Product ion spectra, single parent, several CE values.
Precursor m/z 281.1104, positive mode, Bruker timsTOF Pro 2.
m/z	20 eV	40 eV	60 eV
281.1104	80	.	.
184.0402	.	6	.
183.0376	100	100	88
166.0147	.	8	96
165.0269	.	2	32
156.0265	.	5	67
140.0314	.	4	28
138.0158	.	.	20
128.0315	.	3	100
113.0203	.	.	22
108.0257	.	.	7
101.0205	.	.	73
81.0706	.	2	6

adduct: [M+H]+
formula: C14H14F2N2O2
smiles: Fc1cc2ncn(CC3(O)CCCC3)c(=O)c2cc1F
